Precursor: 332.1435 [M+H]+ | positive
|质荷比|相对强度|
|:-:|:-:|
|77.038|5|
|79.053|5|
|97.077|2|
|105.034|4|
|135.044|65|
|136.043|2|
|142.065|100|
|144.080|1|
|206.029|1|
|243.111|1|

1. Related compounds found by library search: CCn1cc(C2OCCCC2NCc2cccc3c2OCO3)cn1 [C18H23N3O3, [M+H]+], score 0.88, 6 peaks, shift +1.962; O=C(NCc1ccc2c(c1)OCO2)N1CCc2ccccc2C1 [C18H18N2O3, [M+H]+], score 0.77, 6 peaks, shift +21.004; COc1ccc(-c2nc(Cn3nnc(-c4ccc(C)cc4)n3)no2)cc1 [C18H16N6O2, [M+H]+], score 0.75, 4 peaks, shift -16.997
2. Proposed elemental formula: C17H21N3O2S
3. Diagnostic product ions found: 77.038 = phenyl
4. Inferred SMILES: O=S(=O)(Cc1cccc2cccnc12)N1CCN2CCCC2C1
5. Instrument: Bruker timsTOF Pro 2
6. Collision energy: 40 eV
7. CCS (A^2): 175.6
